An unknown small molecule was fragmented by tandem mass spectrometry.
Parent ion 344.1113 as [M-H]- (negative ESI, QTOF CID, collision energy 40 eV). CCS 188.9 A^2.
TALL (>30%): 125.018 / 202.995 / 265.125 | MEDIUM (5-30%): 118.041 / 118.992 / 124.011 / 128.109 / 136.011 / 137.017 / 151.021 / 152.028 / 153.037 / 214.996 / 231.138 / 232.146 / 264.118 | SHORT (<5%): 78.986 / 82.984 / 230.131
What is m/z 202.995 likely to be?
C6H7N2O2S2-
Which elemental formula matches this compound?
C14H23N3O3S2
Double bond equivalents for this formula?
5
Structural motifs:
amide, aniline nitrogen, sulfonamide, thiazole
Inferred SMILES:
N(c1nc2c(s1)CN(C(=O)C(C)C(C)(C)C)CC2)S(C)(=O)=O
What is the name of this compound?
N-[5-(2,3,3-trimethylbutanoyl)-4H,5H,6H,7H-[1,3]thiazolo[5,4-c]pyridin-2-yl]methanesulfonamide
